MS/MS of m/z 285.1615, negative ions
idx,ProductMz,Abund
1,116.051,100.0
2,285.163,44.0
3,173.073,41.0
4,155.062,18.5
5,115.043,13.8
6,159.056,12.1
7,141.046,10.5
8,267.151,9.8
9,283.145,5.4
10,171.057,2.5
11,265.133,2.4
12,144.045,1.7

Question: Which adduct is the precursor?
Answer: [M-H]-
Question: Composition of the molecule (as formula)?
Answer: C17H22N2O2
Question: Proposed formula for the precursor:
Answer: C17H21N2O2-
Question: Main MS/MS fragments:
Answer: 267.151 C17H19N2O-; 173.073 C10H9N2O-; 159.056 C9H7N2O-; 155.062 C10H7N2-; 141.046 C9H5N2-; 116.051 C8H6N-; 115.043 C8H5N-
Question: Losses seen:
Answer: H2O (water) to 267.151
Question: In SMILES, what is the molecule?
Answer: O=C(NCC(O)C1CCCCC1)c1cccc2[nH]ccc12
Question: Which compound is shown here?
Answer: N-(2-cyclohexyl-2-hydroxyethyl)-1H-indole-4-carboxamide
Question: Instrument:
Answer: Bruker timsTOF Pro 2
Question: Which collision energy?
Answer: 40 eV
Question: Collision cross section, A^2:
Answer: 174.6
